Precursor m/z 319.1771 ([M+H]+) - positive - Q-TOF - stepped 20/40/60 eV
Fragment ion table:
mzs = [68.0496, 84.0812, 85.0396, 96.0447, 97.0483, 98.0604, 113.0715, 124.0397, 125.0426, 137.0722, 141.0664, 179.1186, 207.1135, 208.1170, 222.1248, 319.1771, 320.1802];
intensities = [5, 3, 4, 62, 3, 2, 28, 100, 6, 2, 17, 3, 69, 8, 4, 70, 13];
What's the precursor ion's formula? C16H23N4O3+. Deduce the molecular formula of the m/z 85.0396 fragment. C3H5N2O+. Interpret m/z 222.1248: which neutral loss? C5H7NO. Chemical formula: C16H22N4O3. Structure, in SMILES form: CCn1cc(OC2CCCC2NC(=O)c2oc(C)nc2C)cn1.
